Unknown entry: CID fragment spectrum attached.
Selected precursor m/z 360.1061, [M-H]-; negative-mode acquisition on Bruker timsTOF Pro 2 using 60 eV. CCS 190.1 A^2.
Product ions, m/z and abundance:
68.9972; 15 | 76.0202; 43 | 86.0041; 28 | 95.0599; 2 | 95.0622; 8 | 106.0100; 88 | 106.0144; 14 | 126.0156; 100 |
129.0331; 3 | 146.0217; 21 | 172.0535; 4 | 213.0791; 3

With [M-H]- as the ion type, we get M = 360.1061 + 1.0073 = 361.1134.
Elemental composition C17H14F3N5O (-4.6 ppm, RDBE 12), picked from 91 formulas within 10 ppm.
With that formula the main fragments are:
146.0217 C6H3F3N-, loss of C11H10N4O
126.0156 C6H2F2N-, loss of C11H11FN4O
106.0100 C6HFN-, loss of C11H12F2N4O
86.0041 C6N-, loss of C11H13F3N4O
68.9972 CF3-, loss of C16H13N5O
Structural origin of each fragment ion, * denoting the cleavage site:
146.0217 *c1ccc(C(F)(F)F)cn1
68.9972 *C(F)(F)F
The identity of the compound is Cc1cc(C)n(-c2ccc(NC(=O)c3ccc(C(F)(F)F)cn3)cn2)n1, formula C17H14F3N5O.
Isomers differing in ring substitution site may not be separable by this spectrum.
